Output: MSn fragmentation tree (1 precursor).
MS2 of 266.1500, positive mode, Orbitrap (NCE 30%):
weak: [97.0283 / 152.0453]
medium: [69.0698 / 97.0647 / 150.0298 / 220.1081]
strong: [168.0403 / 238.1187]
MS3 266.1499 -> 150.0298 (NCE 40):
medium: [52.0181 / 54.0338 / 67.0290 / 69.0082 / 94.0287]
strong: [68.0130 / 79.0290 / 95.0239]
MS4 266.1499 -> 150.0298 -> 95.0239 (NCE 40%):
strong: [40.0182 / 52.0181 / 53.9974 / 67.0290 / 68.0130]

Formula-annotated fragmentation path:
C13H20N3O3+ -(C7H16O)-> C6H4N3O2+ -(C2HNO)-> C4H3N2O+
1. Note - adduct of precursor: [M+H]+
2. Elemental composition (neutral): C13H19N3O3
3. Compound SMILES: CCOC(=O)c1[nH]nc(NC(=O)C(C)C2CC2)c1C
